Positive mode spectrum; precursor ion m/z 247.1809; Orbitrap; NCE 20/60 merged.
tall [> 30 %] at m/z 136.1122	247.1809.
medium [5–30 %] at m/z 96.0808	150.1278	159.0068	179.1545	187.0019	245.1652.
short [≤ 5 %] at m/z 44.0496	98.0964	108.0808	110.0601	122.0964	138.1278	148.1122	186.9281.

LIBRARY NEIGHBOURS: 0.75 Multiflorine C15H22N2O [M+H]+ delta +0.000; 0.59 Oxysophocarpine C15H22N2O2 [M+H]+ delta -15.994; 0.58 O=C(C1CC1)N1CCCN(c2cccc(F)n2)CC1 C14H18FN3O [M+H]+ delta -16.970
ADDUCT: [M+H]+
FORMULA: C15H22N2O
FRAGMENTS: 179.1545 C11H19N2+, 136.1122 C9H14N+, 96.0808 C6H10N+
CLASS: Matrine alkaloids
NP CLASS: Alkaloids; Lysine alkaloids; Quinolizidine alkaloids
GROUPS: lactam; tertiary amine; piperidine
NAME: Sophocarpine
SMILES: C12CCCN3CCCC(C13)C1CC=CC(=O)N1C2
MAIN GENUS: Sophora
